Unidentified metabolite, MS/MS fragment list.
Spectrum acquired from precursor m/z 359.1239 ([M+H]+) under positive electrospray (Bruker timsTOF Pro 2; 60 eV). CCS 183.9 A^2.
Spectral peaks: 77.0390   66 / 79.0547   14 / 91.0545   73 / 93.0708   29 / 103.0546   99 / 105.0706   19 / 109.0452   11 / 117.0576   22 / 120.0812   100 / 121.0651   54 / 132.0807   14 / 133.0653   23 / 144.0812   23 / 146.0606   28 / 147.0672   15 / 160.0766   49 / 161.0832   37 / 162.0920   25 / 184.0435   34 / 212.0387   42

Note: [M+H]+ assumed; M = 359.1239 - 1.0073 = 358.1166 Da.
formula_candidates=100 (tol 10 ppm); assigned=C16H20F2N2O3S; error=+1.0 ppm; rdbe=7
Fragment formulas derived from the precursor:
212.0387 C9H10NO3S+, loss of C7H11F2N
161.0832 C10H11NO+, loss of C6H10F2NO2S
133.0653 C9H9O+, loss of C7H12F2N2O2S
120.0812 C8H10N+, loss of C8H11F2NO3S
103.0546 C8H7+, loss of C8H14F2N2O3S
91.0545 C7H7+, loss of C9H14F2N2O3S
77.0390 C6H5+, loss of C10H16F2N2O3S; phenyl
Assign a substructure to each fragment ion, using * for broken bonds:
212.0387 *C(=O)c1cc(S(N)(=O)=O)cc(C)c1C
133.0653 *C(=O)c1cc(*)cc(C)c1C
103.0546 *c1cc(*)c(C)c(C)c1
The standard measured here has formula C16H20F2N2O3S and structure O=S(N)(=O)c1cc(C)c(C)c(C(=O)N2CCC3(C)C(C2)C3(F)F)c1.
